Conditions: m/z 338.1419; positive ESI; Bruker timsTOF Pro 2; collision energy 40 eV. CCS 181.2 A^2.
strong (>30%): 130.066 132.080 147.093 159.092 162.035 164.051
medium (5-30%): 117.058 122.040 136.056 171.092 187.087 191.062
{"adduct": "[M+H]+", "formula": "C18H16FN5O", "fragments": "159.092 C10H11N2+; 132.080 C9H10N+", "rdbe": "13", "smiles": "O=C(c1cn(-c2ccc(F)cc2)nn1)N1CCCC1c1ccccn1", "name": "2-{1-[1-(4-fluorophenyl)-1H-1,2,3-triazole-4-carbonyl]pyrrolidin-2-yl}pyridine"}
